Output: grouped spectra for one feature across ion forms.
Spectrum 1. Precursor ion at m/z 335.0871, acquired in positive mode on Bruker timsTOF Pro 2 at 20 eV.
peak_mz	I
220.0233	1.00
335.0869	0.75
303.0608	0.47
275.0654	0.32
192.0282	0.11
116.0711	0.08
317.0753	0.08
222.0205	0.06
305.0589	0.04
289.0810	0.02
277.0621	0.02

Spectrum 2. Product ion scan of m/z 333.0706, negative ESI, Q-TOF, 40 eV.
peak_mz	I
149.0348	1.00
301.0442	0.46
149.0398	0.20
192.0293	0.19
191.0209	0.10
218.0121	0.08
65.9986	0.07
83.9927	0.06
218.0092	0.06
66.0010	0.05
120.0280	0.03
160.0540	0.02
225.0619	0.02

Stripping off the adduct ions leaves 334.0798 from 335.0871 as [M+H]+, 334.0779 from 333.0706 as [M-H]-.
Deduce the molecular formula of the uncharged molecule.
C16H15FN2O3S
Identify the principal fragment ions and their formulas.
from the [M-H]- precursor, 301.0442 C15H10FN2O2S-; 218.0092 C11H5FNOS-; 192.0293 C10H7FNS-; 191.0209 C10H6FNS-; 65.9986 C3NO-
Which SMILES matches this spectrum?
COC(=O)C1(NC(=O)Cc2nc(-c3ccc(F)cc3)cs2)CC1
What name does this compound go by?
methyl 1-{2-[4-(4-fluorophenyl)-1,3-thiazol-2-yl]acetamido}cyclopropane-1-carboxylate
